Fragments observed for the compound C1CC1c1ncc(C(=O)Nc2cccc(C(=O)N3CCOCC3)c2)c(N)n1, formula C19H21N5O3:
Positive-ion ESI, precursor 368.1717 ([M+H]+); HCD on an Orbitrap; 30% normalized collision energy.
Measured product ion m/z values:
strong (> 30 %):
162.0660 [C8H8N3O+] / 281.1032 [C15H13N4O2+]
medium (5–30 %):
134.0711 [C7H8N3+] / 368.1707 [C19H22N5O3+]
weak (≤ 5 %):
214.0610
